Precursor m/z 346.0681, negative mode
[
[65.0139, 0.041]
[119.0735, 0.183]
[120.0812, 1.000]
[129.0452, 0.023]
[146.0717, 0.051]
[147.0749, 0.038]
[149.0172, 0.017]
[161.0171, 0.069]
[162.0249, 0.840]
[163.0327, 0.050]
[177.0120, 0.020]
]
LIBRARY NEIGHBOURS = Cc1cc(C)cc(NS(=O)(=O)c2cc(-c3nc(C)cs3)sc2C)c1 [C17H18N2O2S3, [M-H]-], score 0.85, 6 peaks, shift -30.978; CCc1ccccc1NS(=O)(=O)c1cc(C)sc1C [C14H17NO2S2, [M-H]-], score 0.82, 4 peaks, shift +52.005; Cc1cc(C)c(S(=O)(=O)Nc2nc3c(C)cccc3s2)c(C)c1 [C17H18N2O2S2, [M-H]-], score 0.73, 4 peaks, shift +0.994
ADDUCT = [M-H]-
NEUTRAL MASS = 347.0762
FORMULA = C16H17N3O2S2
FRAGMENTS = 163.0327 C8H7N2S-, 162.0249 C8H6N2S-, 161.0171 C8H5N2S-, 120.0812 C8H10N-, 119.0735 C8H9N-, 65.0139 C3HN2-
SMILES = CCc1ccc(NS(=O)(=O)c2cc(-c3ccn[nH]3)sc2C)cc1
INSTRUMENT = Orbitrap ID-X
COLLISION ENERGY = NCE 60%
